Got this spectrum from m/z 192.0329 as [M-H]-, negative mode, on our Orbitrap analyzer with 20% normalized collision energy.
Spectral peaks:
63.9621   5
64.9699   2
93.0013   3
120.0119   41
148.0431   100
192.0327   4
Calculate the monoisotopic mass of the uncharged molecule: 193.0409. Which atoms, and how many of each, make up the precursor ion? C6H10NO4S-. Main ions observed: 148.0431 C5H10NO2S-, 120.0119 C3H6NO2S-, 63.9621 O2S-. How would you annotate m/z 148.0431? C5H10NO2S-. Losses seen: CO2 (carbon dioxide) to 148.0431. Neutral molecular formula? C6H11NO4S. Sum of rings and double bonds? 2. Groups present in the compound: carboxylic acid, sulfonamide. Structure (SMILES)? CCS(=O)(=O)N1CC(C(=O)O)C1.
